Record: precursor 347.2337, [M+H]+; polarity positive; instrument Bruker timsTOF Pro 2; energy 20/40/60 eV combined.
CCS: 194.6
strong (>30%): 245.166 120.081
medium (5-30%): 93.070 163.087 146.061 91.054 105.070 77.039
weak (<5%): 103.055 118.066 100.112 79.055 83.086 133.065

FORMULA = C20H30N2O3
SMILES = C1CC(OCc2ccc(CNC(=O)NC(C)C3CCC3)cc2)CCO1
